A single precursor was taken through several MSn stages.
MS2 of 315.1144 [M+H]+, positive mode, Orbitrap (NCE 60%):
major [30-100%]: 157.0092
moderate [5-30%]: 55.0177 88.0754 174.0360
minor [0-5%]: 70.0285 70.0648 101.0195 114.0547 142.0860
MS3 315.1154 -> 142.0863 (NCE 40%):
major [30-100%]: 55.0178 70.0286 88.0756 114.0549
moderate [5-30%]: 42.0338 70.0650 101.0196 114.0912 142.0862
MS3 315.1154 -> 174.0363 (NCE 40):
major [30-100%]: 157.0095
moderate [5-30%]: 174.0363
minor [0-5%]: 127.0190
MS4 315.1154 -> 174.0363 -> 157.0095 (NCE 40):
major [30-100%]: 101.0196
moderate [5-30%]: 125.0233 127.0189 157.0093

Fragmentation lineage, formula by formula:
C14H17F2N2O4+ -(C7H5F2NO2)-> C7H12NO2+
C14H17F2N2O4+ -(C7H11NO2)-> C7H6F2NO2+ -(H3N)-> C7H3F2O2+
- Assigned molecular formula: C14H16F2N2O4
- Best-matching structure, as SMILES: O=C(NCCC(=O)N1CCOCC1)c1c(F)ccc(O)c1F
